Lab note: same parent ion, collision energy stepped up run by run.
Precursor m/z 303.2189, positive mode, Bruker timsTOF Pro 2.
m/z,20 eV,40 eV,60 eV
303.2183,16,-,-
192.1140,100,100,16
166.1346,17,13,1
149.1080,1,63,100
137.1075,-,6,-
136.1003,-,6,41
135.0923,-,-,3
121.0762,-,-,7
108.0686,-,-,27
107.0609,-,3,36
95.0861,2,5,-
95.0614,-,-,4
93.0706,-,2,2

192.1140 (C10H14N3O+) dominates at low energy and 149.1080 (C9H13N2+) at high energy.
1. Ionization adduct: [M+H]+
2. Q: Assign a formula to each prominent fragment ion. 192.1140 C10H14N3O+; 166.1346 C9H16N3+; 149.1080 C9H13N2+; 136.1003 C8H12N2+; 108.0686 C6H8N2+; 107.0609 C6H7N2+
3. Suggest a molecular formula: C17H26N4O
4. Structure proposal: O=C(NCCc1cn2c(n1)CCCC2)NC(C1CC1)C1CC1
